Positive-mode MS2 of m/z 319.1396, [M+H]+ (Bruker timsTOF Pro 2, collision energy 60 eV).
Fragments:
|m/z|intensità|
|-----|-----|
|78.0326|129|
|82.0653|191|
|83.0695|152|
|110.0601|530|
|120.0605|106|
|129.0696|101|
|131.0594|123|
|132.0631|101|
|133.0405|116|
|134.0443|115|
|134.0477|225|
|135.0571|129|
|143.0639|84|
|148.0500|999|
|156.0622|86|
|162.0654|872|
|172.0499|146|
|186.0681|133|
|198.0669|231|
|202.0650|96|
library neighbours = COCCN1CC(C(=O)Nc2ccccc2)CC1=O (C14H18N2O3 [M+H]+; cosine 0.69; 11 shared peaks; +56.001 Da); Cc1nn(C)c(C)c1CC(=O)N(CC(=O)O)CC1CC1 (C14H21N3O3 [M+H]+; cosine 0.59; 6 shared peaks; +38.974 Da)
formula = C15H18N4O4
groups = amide, lactam, methoxy, benzene ring, imidazole
smiles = COCCN1CC(C(=O)Nc2ccc3[nH]c(=O)[nH]c3c2)CC1=O
